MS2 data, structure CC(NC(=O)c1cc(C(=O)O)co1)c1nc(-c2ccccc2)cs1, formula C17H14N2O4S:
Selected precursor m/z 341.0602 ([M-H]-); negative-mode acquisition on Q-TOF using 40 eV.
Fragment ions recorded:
[92.0509, 54] (C6H6N-) | [110.0240, 8] (C5H4NO2-) | [119.0624, 10]
[120.0453, 34] (C7H6NO-) | [133.0125, 12] | [160.0221, 100] (C9H6NS-)
[207.0888, 2] | [235.0891, 23] | [282.0501, 3] (C15H10N2O2S-)
Ion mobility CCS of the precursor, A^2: 210.0
